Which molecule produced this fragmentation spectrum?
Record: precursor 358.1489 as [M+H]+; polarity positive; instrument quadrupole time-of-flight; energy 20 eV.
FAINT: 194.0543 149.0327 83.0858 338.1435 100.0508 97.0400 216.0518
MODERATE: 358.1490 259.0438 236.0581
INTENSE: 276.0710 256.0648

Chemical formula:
C15H18F3N5O2
Which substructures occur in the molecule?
amide; pyrazole; trifluoromethyl
Propose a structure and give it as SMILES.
O=C(Cc1noc(Cn2ccc(C(F)(F)F)n2)n1)NC1CCCCC1
